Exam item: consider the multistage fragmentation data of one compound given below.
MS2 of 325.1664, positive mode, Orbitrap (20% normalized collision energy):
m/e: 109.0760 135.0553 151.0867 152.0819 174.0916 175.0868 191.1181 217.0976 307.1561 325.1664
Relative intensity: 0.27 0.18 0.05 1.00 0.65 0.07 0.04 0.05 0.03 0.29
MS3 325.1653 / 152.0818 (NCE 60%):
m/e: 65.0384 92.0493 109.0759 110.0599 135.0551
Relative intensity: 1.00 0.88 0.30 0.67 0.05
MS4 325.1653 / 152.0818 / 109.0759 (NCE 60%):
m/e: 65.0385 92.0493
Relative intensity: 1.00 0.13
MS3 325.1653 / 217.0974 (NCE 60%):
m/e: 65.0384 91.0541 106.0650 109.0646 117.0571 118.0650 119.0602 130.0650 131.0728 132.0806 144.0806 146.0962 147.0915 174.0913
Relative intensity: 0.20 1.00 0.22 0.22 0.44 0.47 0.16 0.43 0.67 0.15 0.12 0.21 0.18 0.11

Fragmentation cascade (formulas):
C18H21N4O2+, minus C11H11NO gives C7H10N3O+, minus CHNO gives C6H9N2+
C18H21N4O2+, minus C6H8N2 gives C12H13N2O2+
ADDUCT	[M+H]+
FORMULA	C18H20N4O2
SMILES	Cc1ccc(N2CC(NC(=O)Nc3cccc(C)n3)CC2=O)cc1
